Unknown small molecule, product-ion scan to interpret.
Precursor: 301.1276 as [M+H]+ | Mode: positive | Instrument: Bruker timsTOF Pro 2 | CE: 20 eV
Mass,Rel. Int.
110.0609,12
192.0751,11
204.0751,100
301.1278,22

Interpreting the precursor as [M+H]+ gives M = 301.1276 - 1.0073, i.e. 300.1203 Da.
Mass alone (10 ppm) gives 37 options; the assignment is C13H15F3N4O, error +1.8 ppm, RDBE 7.
Formulas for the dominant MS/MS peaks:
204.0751 C8H9F3N3+, loss of C5H7NO
192.0751 C7H9F3N3+, loss of C6H7NO
110.0609 C6H8NO+, loss of C7H8F3N3
Cleavage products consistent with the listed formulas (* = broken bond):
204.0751 *CN(C)c1nc(C)cc(C(F)(F)F)n1
192.0751 *N(C)c1nc(C)cc(C(F)(F)F)n1
110.0609 *Cc1c(C)noc1C
Structure: n1oc(C)c(CN(C)c2nc(C)cc(C(F)(F)F)n2)c1C (C13H15F3N4O).
